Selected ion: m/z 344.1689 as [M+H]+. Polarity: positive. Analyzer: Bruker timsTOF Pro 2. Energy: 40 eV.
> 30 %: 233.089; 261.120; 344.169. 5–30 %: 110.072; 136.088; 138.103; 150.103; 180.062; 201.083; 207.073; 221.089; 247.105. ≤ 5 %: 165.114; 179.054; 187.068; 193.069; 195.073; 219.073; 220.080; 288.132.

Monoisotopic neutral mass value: 343.1609. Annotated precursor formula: C18H20F2N5+. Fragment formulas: 261.120 C15H15F2N2+; 233.089 C13H11F2N2+; 221.089 C12H11F2N2+; 207.073 C11H9F2N2+; 180.062 C10H8F2N+; 150.103 C8H12N3+; 138.103 C7H12N3+; 136.088 C7H10N3+. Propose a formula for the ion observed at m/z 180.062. C10H8F2N+. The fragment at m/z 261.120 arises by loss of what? C3H5N3. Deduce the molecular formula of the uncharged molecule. C18H19F2N5. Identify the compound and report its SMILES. Cc1cc(N2CCCC(c3nncn3C)C2)c2ccc(F)c(F)c2n1. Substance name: 7,8-difluoro-2-methyl-4-[3-(4-methyl-4H-1,2,4-triazol-3-yl)piperidin-1-yl]quinoline.
